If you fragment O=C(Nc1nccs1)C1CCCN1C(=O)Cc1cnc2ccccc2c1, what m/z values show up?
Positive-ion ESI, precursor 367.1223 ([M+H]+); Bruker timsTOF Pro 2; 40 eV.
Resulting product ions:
70.066 ... 7 [C4H8N+];
101.017 ... 2 [C3H5N2S+];
142.066 ... 10 [C10H8N+];
170.061 ... 100 [C11H8NO+];
239.119 ... 3 [C15H15N2O+]
Ion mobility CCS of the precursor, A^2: 180.0
